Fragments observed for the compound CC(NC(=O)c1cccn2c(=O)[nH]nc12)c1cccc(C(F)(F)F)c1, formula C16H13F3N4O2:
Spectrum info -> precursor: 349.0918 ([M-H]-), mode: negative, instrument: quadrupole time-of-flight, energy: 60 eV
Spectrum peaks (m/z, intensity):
134.0361(95);
133.0280(14);
107.0258(8);
106.0303(61);
91.0300(9);
78.0354(100)
